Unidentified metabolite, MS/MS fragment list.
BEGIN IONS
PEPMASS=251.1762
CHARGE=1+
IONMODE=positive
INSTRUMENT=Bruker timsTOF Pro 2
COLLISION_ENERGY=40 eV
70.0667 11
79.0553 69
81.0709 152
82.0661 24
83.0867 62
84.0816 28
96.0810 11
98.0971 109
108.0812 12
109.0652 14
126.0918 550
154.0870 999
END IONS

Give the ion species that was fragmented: [M+H]+. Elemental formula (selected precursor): C14H23N2O2+. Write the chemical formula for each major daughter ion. 154.0870 C8H12NO2+; 126.0918 C7H12NO+; 98.0971 C6H12N+; 83.0867 C6H11+; 81.0709 C6H9+; 79.0553 C6H7+. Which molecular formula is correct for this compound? C14H22N2O2. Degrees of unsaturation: 5. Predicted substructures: amide, lactam. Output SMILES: C(=O)(CC1CCCCNC1=O)NC1C=CCCC1. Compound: N-(cyclohex-2-en-1-yl)-2-(2-oxoazepan-3-yl)acetamide.
